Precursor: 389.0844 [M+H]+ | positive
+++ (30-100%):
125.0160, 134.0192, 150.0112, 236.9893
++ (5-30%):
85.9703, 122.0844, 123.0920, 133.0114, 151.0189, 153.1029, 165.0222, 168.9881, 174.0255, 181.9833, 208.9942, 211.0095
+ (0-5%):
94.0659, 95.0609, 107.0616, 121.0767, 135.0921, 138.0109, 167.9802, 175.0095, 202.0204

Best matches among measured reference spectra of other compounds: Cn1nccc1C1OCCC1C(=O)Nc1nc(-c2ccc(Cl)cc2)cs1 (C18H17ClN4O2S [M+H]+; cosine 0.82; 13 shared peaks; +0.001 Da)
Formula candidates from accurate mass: C14H16F4O8 (-2.6 ppm), C18H17ClN4O2S (+2.7 ppm), C13H23ClFN2O4PS (-4.5 ppm), C21H19ClFO2P (-6.2 ppm), C14H13ClN10S (+9.6 ppm); 200 CHNOPSFCl formulas within 10 ppm
Molecular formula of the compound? C18H17ClN4O2S
Assign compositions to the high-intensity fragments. 236.9893 C10H6ClN2OS+, 211.0095 C9H8ClN2S+, 208.9942 C9H6ClN2S+, 174.0255 C9H6N2S+, 153.1029 C8H13N2O+, 125.0160 C7H6Cl+, 123.0920 C7H11N2+, 122.0844 C7H10N2+
What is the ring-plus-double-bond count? 12
Compound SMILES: Cn1nccc1C1OCCC1C(=O)Nc1ncc(-c2ccc(Cl)cc2)s1
Instrument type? Bruker timsTOF Pro 2
CE: 60 eV
CCS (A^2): 195.1
